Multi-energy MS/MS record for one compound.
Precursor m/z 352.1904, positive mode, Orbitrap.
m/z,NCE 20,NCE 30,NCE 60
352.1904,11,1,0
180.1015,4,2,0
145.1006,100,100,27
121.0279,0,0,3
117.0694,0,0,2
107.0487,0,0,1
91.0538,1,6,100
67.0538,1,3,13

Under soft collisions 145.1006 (C11H13+) leads; under hard collisions 91.0538 (C7H7+) leads.
What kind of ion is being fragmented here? [M+H]+. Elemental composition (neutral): C22H25NO3. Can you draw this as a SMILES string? CC(NC(=O)C1(c2ccccc2)CCCC1)C1COc2ccccc2O1.
